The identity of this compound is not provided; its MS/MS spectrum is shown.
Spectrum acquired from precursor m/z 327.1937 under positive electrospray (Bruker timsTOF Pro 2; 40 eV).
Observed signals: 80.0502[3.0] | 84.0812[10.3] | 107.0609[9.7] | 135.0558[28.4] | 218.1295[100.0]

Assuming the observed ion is [M+H]+, M is 327.1937 - 1.0073 = 326.1864 Da.
With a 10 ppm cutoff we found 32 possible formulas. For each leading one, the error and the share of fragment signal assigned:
C14H23FN6O2 -0.7 ppm, 100%
C15H27N4O2P -2.3 ppm, 100%
C17H22N6O +2.8 ppm, 100%
C16H26N2O5 +6.9 ppm, 100%
C17H22N6O and C16H26N2O5 tie on the fragments. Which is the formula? C17H22N6O (+2.8 ppm, RDBE 10).
Going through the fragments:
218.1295 C12H16N3O+, loss of C5H7N3
135.0558 C7H7N2O+, loss of C10H16N4
107.0609 C6H7N2+, loss of C11H16N4O
84.0812 C5H10N+, loss of C12H13N5O
80.0502 C5H6N+, loss of C12H17N5O
Substructure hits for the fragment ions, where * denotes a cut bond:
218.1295 *CC1CCCN1C(=O)c1c[nH]nc1C1CC1
135.0558 *C(=O)c1c[nH]nc1C1CC1
107.0609 *c1c[nH]nc1C1CC1
84.0812 *CC1CCCN1*
Identification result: 4-cyclopropyl-1-{[(2S)-1-(3-cyclopropyl-1H-pyrazole-4-carbonyl)pyrrolidin-2-yl]methyl}-1H-1,2,3-triazole (C17H22N6O) with SMILES c1(C2CC2)n[nH]cc1C(=O)N1CCCC1Cn1cc(C2CC2)nn1.
